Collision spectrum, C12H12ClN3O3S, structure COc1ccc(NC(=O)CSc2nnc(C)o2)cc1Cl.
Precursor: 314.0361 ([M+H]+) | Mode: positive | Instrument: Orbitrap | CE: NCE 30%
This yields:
Mass|norm. int. (%)
43.018|4
85.039|7
97.039|10
115.050|100
131.027|8
157.006|15
163.063|17
187.993|4
195.034|4
196.016|13
201.089|19
236.058|4
